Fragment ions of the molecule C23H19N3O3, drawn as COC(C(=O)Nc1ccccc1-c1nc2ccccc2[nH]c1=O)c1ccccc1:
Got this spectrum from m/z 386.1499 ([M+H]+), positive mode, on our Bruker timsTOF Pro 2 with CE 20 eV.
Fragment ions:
MID, 5–30 % | 386.1506, 276.0773, 121.0655
HIGH, > 30 % | 354.1243, 326.1292
CCS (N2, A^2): 182.7
